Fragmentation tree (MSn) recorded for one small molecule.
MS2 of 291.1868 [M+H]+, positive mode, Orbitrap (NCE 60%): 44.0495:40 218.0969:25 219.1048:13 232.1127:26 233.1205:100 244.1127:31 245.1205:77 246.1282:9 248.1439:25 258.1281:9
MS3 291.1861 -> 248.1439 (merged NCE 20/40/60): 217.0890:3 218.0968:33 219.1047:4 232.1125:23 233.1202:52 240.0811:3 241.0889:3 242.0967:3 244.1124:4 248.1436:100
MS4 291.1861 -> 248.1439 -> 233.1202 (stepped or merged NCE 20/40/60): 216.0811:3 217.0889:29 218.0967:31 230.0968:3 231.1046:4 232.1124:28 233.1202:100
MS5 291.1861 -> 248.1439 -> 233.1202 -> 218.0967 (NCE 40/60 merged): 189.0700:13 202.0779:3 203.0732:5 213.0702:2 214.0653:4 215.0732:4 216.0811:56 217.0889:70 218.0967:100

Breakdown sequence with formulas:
C20H23N2+ -(C2H5N)-> C18H18N+ -(CH3)-> C17H15N+ -(CH3)-> C16H12N+
FORMULA	C20H22N2
SMILES	CN1CCC(=C2c3ccccc3CCc3cccnc32)CC1
NAME	Azatadine
